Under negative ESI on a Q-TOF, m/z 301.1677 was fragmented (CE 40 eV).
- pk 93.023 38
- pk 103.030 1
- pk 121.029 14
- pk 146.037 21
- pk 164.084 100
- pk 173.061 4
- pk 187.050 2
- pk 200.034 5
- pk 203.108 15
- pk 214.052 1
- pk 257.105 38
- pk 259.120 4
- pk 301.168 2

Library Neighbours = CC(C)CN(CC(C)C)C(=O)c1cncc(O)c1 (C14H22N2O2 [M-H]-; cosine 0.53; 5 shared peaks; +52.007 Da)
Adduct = [M-H]-
Formula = C16H22N4O2
Groups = amide, pyridine, pyrazole
Smiles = CCCCc1cc(NC(=O)c2cncc(OC(C)C)c2)[nH]n1
Name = N-(3-butyl-1H-pyrazol-5-yl)-5-(propan-2-yloxy)pyridine-3-carboxamide
